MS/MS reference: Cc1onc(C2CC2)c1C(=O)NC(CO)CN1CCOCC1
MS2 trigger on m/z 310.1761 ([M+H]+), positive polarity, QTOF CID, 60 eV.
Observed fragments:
mz,intensity
67.0292,26
68.0129,11
70.0649,6
78.0341,4
80.0128,6
80.0495,80
81.0449,6
94.0654,12
100.0759,44
105.0453,10
107.0605,100
108.0445,33
109.0398,10
123.0554,20
149.0718,6
151.0505,9
CCS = 172.0
